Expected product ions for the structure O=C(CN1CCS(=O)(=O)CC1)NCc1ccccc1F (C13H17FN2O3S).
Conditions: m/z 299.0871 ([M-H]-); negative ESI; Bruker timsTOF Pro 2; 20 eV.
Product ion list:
299.088[565] C13H16FN2O3S-;235.125[486] C13H16FN2O-;207.094[923] C11H12FN2O-;193.078[124] C10H10FN2O-
181.077[999];160.076[177] C10H10NO-;132.045[444] C8H6NO-;131.037[311] C8H5NO-
